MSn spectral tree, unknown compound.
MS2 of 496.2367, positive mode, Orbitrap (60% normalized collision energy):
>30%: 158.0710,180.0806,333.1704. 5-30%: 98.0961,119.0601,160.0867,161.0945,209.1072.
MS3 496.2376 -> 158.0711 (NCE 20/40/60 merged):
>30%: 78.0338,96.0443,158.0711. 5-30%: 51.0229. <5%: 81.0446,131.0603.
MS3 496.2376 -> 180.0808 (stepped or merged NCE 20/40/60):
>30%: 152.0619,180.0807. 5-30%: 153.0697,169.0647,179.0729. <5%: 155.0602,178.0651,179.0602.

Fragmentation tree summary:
C26H34N5O3S+ -(C17H26N2O3S)-> C9H8N3+
ADDUCT: [M+H]+
FORMULA: C26H33N5O3S
SMILES: CC1CCN(S(=O)(=O)c2ccc3c(ccn3CCC(=O)N3CCN(c4ccccn4)CC3)c2)CC1
NAME: 3-{5-[(4-METHYLPIPERIDIN-1-YL)SULFONYL]-1H-INDOL-1-YL}-1-[4-(PYRIDIN-2-YL)PIPERAZIN-1-YL]PROPAN-1-ONE
